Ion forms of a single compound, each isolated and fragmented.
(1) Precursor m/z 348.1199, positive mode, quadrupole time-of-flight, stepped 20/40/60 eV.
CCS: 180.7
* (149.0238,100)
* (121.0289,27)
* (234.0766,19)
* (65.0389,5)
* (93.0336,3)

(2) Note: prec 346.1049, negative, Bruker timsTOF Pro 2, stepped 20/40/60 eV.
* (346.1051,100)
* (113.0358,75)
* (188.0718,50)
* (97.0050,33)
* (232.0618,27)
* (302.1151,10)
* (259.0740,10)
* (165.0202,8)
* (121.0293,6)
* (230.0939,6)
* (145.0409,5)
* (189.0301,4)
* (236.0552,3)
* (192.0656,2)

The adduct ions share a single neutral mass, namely 347.1126 from 348.1199 as [M+H]+; 347.1122 from 346.1049 as [M-H]-.
Q: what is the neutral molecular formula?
C16H17N3O6
Fragmentation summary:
from the [M+H]+ precursor, 234.0766 C12H12NO4+; 149.0238 C8H5O3+; 121.0289 C7H5O2+; 93.0336 C6H5O+
Structure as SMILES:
COCc1nc(C2COCCN2C(=O)c2cccc(C(=O)O)c2)no1
